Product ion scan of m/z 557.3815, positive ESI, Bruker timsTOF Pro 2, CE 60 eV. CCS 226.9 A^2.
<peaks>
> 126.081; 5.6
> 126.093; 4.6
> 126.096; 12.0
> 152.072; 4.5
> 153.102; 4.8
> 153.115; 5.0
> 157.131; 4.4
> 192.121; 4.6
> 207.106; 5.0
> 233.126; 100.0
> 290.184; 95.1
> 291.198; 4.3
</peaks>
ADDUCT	[2M+Na]+
NEUTRAL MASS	267.1947
FORMULA	C14H25N3O2
SMILES	CCN1CCC1C(=O)N(C)C1CCCN(C(C)=O)C1
